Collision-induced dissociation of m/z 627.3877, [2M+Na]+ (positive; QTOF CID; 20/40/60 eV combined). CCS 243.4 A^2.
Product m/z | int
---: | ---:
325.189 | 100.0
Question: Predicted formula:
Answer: C18H26N2O2
Question: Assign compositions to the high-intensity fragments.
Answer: 325.189 C18H26N2NaO2+
